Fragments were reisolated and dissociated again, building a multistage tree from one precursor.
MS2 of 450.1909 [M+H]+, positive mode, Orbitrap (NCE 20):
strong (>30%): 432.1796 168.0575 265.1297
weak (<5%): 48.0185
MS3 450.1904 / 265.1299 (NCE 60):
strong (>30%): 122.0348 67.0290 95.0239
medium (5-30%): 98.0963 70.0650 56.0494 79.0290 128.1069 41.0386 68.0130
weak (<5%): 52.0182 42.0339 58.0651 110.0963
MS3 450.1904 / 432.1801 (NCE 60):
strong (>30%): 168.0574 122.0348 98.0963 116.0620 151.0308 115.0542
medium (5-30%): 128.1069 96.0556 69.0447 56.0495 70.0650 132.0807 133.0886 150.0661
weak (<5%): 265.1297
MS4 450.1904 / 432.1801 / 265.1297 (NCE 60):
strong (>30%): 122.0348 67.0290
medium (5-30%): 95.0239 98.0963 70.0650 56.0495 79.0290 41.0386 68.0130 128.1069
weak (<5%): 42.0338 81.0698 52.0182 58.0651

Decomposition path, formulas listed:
C21H29ClN5O4+, minus C9H12ClNO gives C12H17N4O3+
C21H29ClN5O4+, minus H2O gives C21H27ClN5O3+, minus C9H10ClN gives C12H17N4O3+
- So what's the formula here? C21H28ClN5O4
- Proposed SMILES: CC1CN(C(=O)Cn2cc(NC(=O)NCC(C)(O)c3cccc(Cl)c3)cn2)CC(C)O1
